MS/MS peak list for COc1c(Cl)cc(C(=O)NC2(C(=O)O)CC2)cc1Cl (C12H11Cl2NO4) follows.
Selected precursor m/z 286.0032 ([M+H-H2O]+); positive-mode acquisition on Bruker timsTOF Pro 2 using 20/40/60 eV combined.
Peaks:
74.0148: 136 / 75.0250: 123 / 96.9840: 158 / 103.0542: 53 / 109.0406: 161 / 111.0007: 286 (C6H4Cl+) / 144.9580: 107 / 145.0654: 50 / 180.0339: 187 / 181.0379: 129 / 202.9664: 999 (C8H5Cl2O2+) / 258.0092: 635 (C11H10Cl2NO2+) / 286.0046: 188 (C12H10Cl2NO3+)
Collision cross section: 162.9
